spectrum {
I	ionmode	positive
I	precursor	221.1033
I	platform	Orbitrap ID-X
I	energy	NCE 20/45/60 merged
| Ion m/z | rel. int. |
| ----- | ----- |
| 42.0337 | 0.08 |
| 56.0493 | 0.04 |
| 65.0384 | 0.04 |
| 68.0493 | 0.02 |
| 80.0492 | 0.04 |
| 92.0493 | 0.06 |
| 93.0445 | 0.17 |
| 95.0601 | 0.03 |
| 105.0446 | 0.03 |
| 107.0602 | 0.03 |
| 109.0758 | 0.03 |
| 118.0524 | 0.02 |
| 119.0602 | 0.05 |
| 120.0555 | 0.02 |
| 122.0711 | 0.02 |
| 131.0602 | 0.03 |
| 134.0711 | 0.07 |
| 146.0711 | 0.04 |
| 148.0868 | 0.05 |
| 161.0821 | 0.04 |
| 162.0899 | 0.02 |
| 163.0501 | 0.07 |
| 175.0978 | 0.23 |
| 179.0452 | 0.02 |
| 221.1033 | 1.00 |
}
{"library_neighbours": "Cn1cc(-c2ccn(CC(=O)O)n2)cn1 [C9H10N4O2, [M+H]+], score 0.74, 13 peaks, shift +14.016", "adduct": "[M+H]+", "formula": "C10H12N4O2", "precursor_ion": "C10H13N4O2+", "smiles": "Cc1nn(C)cc1-c1ccn(CC(=O)O)n1"}
